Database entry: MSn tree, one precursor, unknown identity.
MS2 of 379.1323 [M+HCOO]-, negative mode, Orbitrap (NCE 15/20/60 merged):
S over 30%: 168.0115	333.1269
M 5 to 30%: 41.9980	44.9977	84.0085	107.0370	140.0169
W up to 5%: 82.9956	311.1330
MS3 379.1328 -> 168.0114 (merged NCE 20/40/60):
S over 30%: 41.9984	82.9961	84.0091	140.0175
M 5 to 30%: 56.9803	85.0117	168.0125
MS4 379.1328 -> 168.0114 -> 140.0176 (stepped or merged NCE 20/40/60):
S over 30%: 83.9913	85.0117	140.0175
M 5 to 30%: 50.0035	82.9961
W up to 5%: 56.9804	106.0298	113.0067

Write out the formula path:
C18H23N2O5S- -(C11H17NO3)-> C7H6NO2S- -(CO)-> C6H6NOS-
1. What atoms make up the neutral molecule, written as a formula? C17H22N2O3S
2. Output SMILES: N(C(=O)NCC(O)c1cccs1)c1ccc(OCCCC)cc1
